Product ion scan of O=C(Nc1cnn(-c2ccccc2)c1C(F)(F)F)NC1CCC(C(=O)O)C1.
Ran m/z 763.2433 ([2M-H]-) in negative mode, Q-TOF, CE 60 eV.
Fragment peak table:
128.071 100 C6H10NO2-
154.051 7 C7H8NO3-
CCS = 272.4
